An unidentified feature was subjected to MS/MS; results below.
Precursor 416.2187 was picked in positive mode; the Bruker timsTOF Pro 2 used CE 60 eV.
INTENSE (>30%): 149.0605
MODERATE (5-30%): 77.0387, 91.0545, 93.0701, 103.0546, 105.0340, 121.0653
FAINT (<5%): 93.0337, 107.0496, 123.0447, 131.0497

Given [M+H]+, one obtains M = 416.2187 - 1.0073 = 415.2114 Da.
Tolerance 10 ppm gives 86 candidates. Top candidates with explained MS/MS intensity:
C15H29N9O3S 0.0 ppm, 100%
C19H30FN3O6 -1.1 ppm, 100%
C22H29N3O5 +1.7 ppm, 100%
C20H34NO6P -2.3 ppm, 100%
C17H30ClN7O3 +3.8 ppm, 100%
Rather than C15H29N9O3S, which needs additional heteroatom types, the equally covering C22H29N3O5 is selected (+1.7 ppm, RDBE 10).
The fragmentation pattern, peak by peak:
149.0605 C9H9O2+, loss of C13H21N3O3
105.0340 C7H5O+, loss of C15H25N3O4
103.0546 C8H7+, loss of C14H23N3O5
91.0545 C7H7+, loss of C15H23N3O5; benzyl/tropylium
77.0387 C6H5+, loss of C16H25N3O5; phenyl
For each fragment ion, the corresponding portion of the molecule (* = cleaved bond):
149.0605 *Cc1cccc2c1OCCO2
Final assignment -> 1-[(2,3-dihydro-1,4-benzodioxin-5-yl)methyl]-4-ethoxy-4-{3-[(2R)-oxolan-2-yl]-1,2,4-oxadiazol-5-yl}piperidine, C22H29N3O5, CCOC1(c2nc(C3CCCO3)no2)CCN(Cc2cccc3c2OCCO3)CC1
